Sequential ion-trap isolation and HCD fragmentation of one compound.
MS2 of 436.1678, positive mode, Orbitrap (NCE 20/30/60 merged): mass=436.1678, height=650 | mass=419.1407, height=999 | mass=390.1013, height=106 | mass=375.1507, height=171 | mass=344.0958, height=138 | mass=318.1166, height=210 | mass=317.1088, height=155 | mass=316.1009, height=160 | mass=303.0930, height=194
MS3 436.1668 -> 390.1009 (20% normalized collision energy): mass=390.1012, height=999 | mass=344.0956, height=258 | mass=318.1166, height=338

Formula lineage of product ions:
C24H23FN3O4+ -(C2H8N)-> C22H15FN2O4+
1. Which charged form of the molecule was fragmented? [M+H]+
2. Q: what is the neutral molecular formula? C24H22FN3O4
3. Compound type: Camptothecins
4. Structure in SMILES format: CCC1(O)C(=O)OCc2c1cc1n(c2=O)Cc2c-1nc1cc(F)c(C)c3c1c2C(N)CC3
5. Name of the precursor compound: Exatecan
